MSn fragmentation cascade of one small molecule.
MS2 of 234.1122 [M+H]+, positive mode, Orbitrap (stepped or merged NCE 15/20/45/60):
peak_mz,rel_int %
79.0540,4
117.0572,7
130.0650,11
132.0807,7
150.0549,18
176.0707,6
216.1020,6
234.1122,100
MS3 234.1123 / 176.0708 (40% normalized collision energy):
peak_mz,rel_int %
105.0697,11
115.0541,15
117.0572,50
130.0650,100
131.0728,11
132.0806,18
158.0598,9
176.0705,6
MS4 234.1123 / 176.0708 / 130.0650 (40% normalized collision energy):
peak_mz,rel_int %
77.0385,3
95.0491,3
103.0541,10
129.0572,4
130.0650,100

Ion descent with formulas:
C13H16NO3+, minus C3H6O gives C10H10NO2+, minus CH2O2 gives C9H8N+
{"formula": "C13H15NO3", "smiles": "O=C(O)c1ccc(N2CC3CCC(C2)O3)cc1"}
